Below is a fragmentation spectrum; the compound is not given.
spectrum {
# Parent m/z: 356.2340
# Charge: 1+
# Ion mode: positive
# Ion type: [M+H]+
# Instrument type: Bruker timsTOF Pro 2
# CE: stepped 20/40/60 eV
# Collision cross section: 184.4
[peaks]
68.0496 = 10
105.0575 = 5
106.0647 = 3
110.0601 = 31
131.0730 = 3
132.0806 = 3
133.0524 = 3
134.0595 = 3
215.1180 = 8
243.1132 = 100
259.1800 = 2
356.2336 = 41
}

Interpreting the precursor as [M+H]+ gives M = 356.2340 - 1.0073, i.e. 355.2267 Da.
Exam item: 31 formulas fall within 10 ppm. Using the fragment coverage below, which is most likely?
C14H29N9S +0.2 ppm, 73%
C12H31FN7O2P +1.8 ppm, 78%
C21H29N3O2 +2.1 ppm, 98%
C11H27F2N9O2 +3.2 ppm, 78%
C16H30ClN7 +4.5 ppm, 79%
Taking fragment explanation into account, C21H29N3O2 ranks highest (+2.1 ppm; RDBE 9).
Main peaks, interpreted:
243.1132 C14H15N2O2+, loss of C7H15N
215.1180 C13H15N2O+, loss of C8H15NO
110.0601 C6H8NO+, loss of C15H22N2O
105.0575 C7H7N+, loss of C14H23N2O2
68.0496 C4H6N+, loss of C17H24N2O2
The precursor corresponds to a C21H29N3O2 species with structure Cc1ccc(C(=O)N2CC(C)CC(C)C2)cc1NCc1c(C)noc1C.
